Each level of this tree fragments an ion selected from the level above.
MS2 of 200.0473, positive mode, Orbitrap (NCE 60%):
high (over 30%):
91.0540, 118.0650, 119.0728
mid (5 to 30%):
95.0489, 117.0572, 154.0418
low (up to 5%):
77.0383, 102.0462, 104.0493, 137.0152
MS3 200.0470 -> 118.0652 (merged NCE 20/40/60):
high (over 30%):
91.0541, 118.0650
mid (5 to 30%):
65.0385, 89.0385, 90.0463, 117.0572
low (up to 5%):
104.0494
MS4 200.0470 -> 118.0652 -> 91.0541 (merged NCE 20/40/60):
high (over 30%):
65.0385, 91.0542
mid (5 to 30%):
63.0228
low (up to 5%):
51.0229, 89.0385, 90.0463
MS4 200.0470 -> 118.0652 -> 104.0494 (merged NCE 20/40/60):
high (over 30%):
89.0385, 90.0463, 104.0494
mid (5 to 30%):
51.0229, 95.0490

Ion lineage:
C9H11ClNO2+ -(CH3ClO2)-> C8H8N+ -(CHN)-> C7H7+
C9H11ClNO2+ -(CH3ClO2)-> C8H8N+ -(CH2)-> C7H6N+
1. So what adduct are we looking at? [M+H]+
2. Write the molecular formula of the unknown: C9H10ClNO2
3. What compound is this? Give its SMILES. NC(Cc1ccccc1Cl)C(=O)O
